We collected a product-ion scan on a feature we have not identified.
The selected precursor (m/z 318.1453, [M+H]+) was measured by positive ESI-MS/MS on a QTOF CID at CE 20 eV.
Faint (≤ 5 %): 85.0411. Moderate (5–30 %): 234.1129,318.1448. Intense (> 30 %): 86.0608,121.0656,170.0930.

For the [M+H]+ case the neutral comes to 318.1453 - 1.0073 = 317.1380 Da.
Formula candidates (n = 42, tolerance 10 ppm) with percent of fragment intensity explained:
C9H19N9O2S -0.7 ppm, 100%
C16H19N3O4 +1.5 ppm, 100%
C11H20ClN7O2 +4.2 ppm, 100%
C10H20N7O3P +4.7 ppm, 100%
Coverage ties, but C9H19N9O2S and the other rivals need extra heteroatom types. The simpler C16H19N3O4 is right (+1.5 ppm; RDBE 9).
Peak-by-peak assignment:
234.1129 C13H16NO3+, loss of C3H4N2O
170.0930 C7H12N3O2+, loss of C9H8O2
121.0656 C8H9O+, loss of C8H11N3O3; methoxybenzyl
86.0608 C4H8NO+, loss of C12H12N2O3
Candidate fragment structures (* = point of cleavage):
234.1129 *C1COCCN1C(=O)Cc1ccc(OC)cc1
170.0930 *N1CCOCC1c1nc(C)no1
121.0656 *Cc1ccc(OC)cc1
86.0608 *C1COCCN1*
Our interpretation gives 2-(4-methoxyphenyl)-1-[3-(3-methyl-1,2,4-oxadiazol-5-yl)morpholin-4-yl]ethan-1-one (C16H19N3O4): COc1ccc(CC(=O)N2CCOCC2c2nc(C)no2)cc1
